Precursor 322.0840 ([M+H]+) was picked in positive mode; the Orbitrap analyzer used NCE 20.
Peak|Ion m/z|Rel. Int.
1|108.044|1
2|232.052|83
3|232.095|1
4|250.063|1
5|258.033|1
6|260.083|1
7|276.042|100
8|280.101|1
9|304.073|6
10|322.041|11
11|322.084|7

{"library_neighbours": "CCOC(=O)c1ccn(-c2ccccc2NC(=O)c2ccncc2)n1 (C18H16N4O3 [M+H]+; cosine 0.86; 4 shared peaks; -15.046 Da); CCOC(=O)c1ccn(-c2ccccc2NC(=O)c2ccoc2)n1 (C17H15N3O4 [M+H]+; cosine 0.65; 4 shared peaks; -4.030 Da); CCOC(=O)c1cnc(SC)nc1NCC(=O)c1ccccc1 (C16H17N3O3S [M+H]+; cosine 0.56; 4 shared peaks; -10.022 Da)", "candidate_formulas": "C16H16ClNO4 (-0.2 ppm), C20H10F3N (+0.6 ppm), C11H17Cl2N5O2 (+2.5 ppm), C11H16ClF4NO3 (+3.9 ppm), C10H16F4NO4P (+4.4 ppm); 34 CHNOPSFCl formulas within 5 ppm", "formula": "C16H16ClNO4", "fragments": "304.073 C16H15ClNO3+, 276.042 C14H11ClNO3+, 232.052 C13H11ClNO+", "rdbe": "9", "smiles": "CCOC(=O)c1cc(-c2cc(Cl)ccc2C(=O)O)n(C)c1C"}
